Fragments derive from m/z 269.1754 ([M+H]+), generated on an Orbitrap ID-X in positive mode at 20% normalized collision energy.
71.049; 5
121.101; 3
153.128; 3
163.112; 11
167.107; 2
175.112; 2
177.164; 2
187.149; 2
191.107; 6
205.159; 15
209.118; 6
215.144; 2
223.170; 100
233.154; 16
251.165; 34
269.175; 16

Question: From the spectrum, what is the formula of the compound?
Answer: C15H24O4
Question: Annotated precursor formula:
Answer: C15H25O4+
Question: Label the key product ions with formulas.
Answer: 251.165 C15H23O3+; 233.154 C15H21O2+; 223.170 C14H23O2+; 209.118 C12H17O3+; 205.159 C14H21O+; 191.107 C12H15O2+; 163.112 C11H15O+; 71.049 C4H7O+
Question: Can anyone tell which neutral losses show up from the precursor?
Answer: H2O (water) to 251.165, H4O2 (two waters) to 233.154, CH2O2 (formic acid (or H2O + CO)) to 223.170
Question: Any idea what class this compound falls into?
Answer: Lipids and lipid-like molecules > Prenol lipids > Monoterpenoids
Question: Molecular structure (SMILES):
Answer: OC(=O)CC(C)C1(C(=O)C(C)C)CCC(C)C(=O)C1
Question: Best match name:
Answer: Acoric acid
